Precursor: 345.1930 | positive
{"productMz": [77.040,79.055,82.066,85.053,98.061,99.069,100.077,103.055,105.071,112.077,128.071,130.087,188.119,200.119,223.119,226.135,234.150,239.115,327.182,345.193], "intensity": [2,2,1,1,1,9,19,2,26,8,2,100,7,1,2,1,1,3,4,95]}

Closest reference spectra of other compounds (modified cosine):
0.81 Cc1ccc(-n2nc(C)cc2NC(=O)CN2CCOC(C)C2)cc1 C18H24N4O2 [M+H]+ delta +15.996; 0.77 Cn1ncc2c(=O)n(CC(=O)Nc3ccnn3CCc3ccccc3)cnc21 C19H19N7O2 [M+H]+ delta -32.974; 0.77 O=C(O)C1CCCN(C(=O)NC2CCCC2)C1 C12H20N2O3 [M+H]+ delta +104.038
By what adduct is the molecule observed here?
[M+H]+
Calc. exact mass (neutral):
344.1848
Which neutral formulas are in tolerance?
C18H24N4O3 (+2.6 ppm), C14H28F3N2O2P (+4.9 ppm), C13H30F2N4S2 (-6.6 ppm), C18H27ClF2N2 (+7.7 ppm); 42 CHNOPSFCl formulas within 10 ppm
Give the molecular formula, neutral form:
C18H24N4O3
Major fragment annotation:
188.119 C11H14N3+, 130.087 C6H12NO2+, 112.077 C6H10NO+, 105.071 C8H9+, 100.077 C5H10NO+
Compound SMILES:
C1C(O)COCCN1CC(=O)N=c1cc[nH]n1Cc1cccc(C)c1
Instrument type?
Bruker timsTOF Pro 2
Collision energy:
20/40/60 eV combined
CCS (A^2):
177.2
